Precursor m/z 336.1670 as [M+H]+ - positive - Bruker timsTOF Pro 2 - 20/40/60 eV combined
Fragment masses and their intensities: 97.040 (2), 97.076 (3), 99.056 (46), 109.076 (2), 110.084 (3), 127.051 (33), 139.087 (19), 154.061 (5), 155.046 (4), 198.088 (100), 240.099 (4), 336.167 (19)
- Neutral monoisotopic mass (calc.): 335.1594
- What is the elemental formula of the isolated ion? C15H22N5O4+
- Propose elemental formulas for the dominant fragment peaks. 198.088 C8H12N3O3+, 127.051 C5H7N2O2+, 99.056 C4H7N2O+
- Assign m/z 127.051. C5H7N2O2+
- From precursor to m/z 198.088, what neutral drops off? C7H10N2O
- what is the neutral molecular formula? C15H21N5O4
- Degree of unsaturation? 8
- Which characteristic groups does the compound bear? amide; imide; urea; morpholine; pyrazole
- Chemical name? 3-{2-[3-(3,5-dimethyl-1H-pyrazol-4-yl)morpholin-4-yl]-2-oxoethyl}-1-methylimidazolidine-2,4-dione
- Write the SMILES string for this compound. Cc1n[nH]c(C)c1C1COCCN1C(=O)CN1C(=O)CN(C)C1=O
